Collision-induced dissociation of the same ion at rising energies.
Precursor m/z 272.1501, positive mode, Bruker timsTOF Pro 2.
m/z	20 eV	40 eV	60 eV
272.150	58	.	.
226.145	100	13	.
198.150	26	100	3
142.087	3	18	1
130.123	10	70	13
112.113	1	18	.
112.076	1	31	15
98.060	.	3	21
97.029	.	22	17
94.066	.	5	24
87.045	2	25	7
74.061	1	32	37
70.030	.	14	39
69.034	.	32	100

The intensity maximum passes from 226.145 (C12H20NO3+) at low energy to 69.034 (C4H5O+) at high energy.
ADDUCT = [M+H]+
FRAGMENTS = 226.145 C12H20NO3+, 198.150 C11H20NO2+, 142.087 C7H12NO2+, 130.123 C7H16NO+, 112.113 C7H14N+, 112.076 C6H10NO+, 98.060 C5H8NO+, 97.029 C5H5O2+
FORMULA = C13H21NO5
SMILES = CC(C)C1CN(C(=O)C2CCC(C(=O)O)O2)CCO1
